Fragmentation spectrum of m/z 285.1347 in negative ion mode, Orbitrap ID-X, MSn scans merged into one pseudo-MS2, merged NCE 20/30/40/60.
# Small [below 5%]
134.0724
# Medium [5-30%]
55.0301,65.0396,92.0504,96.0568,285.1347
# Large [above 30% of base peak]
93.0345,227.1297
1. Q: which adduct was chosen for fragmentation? [M-H]-
2. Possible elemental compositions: C12H22ClF3N2 (-1.3 ppm), C15H26OS2 (-1.9 ppm), C12H24F2O3S (+1.9 ppm), C15H18N4O2 (-3.5 ppm), C7H20ClFN8O (-4.5 ppm); 13 CHNOPSFCl formulas within 5 ppm
3. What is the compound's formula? C15H18N4O2
4. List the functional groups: amide; benzene ring
5. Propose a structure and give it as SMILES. Cc1nc2n(n1)CC(NC(=O)COc1ccccc1)CC2
